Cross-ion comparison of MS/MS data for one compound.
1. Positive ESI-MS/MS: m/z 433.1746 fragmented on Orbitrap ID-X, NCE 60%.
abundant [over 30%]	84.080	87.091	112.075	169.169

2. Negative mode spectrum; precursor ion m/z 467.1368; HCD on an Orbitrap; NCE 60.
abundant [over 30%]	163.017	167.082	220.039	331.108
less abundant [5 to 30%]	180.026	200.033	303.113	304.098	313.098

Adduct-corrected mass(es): 432.1673 from 433.1746 as [M+H]+; 432.1674 from 467.1368 as [M+Cl]-.
Composition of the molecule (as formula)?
C20H24F4N2O4
Exercise: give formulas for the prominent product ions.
from the [M+H]+ precursor, 112.075 C6H10NO+; 84.080 C5H10N+
Output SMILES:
CC(C)(C)OC(=O)N1CCC(C(=O)NCC(=O)c2ccc(F)c(C(F)(F)F)c2)CC1
